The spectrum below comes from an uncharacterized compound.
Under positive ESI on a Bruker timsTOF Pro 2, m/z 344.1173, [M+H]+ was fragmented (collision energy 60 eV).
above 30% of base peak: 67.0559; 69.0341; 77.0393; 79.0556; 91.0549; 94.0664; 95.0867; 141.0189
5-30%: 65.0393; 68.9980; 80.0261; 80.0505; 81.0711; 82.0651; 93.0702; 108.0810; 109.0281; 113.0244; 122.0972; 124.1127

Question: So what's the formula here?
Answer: C15H21NO6S
Question: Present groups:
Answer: carboxylic acid, methoxy, sulfonamide, furan
Question: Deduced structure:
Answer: COCC1(C2CCC2)CN(S(=O)(=O)c2cc(C(=O)O)oc2C)C1
Question: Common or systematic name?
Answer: 4-{[3-cyclobutyl-3-(methoxymethyl)azetidin-1-yl]sulfonyl}-5-methylfuran-2-carboxylic acid
